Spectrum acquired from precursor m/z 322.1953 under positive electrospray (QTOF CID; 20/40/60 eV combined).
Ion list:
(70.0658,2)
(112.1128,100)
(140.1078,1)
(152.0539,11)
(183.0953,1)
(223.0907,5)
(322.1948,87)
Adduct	[M+H]+
Neutral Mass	321.1875
Fragments	223.0907 C11H15N2OS+, 152.0539 C8H10NS+, 112.1128 C7H14N+
Formula	C17H27N3OS
Rdbe	6
Groups	amide, tertiary amine, piperidine, thiazole
Smiles	CC1CCN(CC(=O)N(C)Cc2nc3c(s2)CCCC3)CC1
Name	N-methyl-2-(4-methylpiperidin-1-yl)-N-[(4,5,6,7-tetrahydro-1,3-benzothiazol-2-yl)methyl]acetamide
